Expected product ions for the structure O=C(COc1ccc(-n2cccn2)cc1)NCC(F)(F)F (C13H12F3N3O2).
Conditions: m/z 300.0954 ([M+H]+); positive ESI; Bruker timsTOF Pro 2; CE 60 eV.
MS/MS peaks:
- 77.039=0.29
- 104.050=0.53
- 105.055=0.30
- 116.050=0.25
- 131.061=1.00
- 132.068=0.49
- 133.052=0.21
- 159.056=0.16
Ion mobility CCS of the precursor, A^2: 165.2
